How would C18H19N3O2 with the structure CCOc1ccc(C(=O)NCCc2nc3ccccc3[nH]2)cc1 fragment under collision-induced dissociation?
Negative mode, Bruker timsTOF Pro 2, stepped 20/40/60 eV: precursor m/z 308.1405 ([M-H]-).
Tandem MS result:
'130.0537' '22' "C8H6N2-"; '131.0619' '100' "C8H7N2-"; '143.0620' '12' "C9H7N2-"; '148.0406' '4' "C8H6NO2-"; '164.0720' '3' "C9H10NO2-"; '308.1408' '91' "C18H18N3O2-"
CCS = 181.6
